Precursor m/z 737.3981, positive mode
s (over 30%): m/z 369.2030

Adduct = [2M+H]+
Formula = C19H24N6O2
Fragments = 369.2030 C19H25N6O2+
Instrument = Bruker timsTOF Pro 2
Collision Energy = 40 eV
Ccs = 268.4
